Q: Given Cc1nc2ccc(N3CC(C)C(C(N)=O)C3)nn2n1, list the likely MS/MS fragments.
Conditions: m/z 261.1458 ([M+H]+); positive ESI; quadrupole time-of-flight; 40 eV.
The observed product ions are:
High at m/z 261.147 [C12H17N6O+] / 135.067 [C6H7N4+].
Mid at m/z 216.125 [C11H14N5+] / 202.110 [C10H12N5+] / 165.103 / 162.078 [C7H8N5+] / 95.048 [C6H7O+] / 94.040 / 82.066 [C5H8N+].
Low at m/z 84.082 [C5H10N+].
